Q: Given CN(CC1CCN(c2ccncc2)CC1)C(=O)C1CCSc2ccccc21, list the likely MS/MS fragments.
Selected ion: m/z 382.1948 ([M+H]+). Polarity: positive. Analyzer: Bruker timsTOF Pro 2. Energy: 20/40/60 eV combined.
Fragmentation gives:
107.062 ... 7 = C6H7N2+
108.069 ... 5 = C6H8N2+
116.062 ... 5 = C9H8+
120.070 ... 9 = C7H8N2+
147.092 ... 4 = C9H11N2+
149.042 ... 26 = C9H9S+
161.108 ... 11 = C10H13N2+
162.115 ... 9 = C10H14N2+
175.123 ... 10 = C11H15N2+
190.134 ... 6 = C11H16N3+
206.166 ... 9 = C12H20N3+
382.196 ... 100 = C22H28N3OS+
